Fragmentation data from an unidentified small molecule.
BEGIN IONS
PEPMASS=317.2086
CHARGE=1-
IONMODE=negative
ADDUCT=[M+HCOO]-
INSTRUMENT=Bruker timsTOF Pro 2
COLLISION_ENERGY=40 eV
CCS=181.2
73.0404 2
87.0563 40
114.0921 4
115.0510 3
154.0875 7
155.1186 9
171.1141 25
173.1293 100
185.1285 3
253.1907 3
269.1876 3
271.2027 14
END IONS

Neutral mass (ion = [M+HCOO]-): 317.2086 - 44.9982 = 272.2104 Da.
Neutral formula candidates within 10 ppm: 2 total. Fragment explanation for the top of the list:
C14H28N2O3 +1.5 ppm, 100%
C12H25FN6 -7.6 ppm, 100%
C12H25FN6 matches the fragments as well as C14H28N2O3; still, the formula is C14H28N2O3 (+1.5 ppm, RDBE 2).
Consistent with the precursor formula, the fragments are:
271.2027 C14H27N2O3-, loss of formic acid from the adduct (CH2O2)
173.1293 C8H17N2O2-, loss of C7H12O3
171.1141 C8H15N2O2-, loss of C7H14O3
155.1186 C8H15N2O-, loss of C7H14O4
154.0875 C8H12NO2-, loss of C7H17NO3
114.0921 C6H12NO-, loss of C9H17NO4
87.0563 C3H7N2O-, loss of C12H22O4
Substructure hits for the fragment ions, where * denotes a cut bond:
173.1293 *NCC(=O)NCC(O)C(C)(C)C
171.1141 *NC(=O)CNC(=O)CCC(C)C
155.1186 *NCC(=O)NCC(*)C(C)(C)C
154.0875 *C(=O)CNC(=O)CCC(C)C
Assigned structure C(NC(=O)CCC(C)C)C(=O)NCC(O)C(C)(C)C; molecular formula C14H28N2O3.
